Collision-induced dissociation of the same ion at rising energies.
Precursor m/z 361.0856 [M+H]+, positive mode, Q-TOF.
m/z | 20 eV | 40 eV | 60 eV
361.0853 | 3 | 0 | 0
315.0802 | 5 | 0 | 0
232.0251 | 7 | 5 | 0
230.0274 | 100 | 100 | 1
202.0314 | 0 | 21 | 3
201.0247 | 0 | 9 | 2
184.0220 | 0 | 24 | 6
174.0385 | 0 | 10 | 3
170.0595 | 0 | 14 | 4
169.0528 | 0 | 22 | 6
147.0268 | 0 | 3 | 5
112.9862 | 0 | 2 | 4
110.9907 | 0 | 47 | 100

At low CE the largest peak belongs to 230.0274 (C12H8NO2S+); by high CE, 110.9907 (C5H3OS+) is largest.
Can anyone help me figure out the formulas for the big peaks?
230.0274 C12H8NO2S+; 202.0314 C11H8NOS+; 184.0220 C11H6NS+; 170.0595 C11H8NO+; 110.9907 C5H3OS+
Which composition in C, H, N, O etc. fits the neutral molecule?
C17H16N2O5S
Annotated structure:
C(=O)(c1cccc(NC(=O)c2cccs2)c1)N1CCOCC1C(=O)O
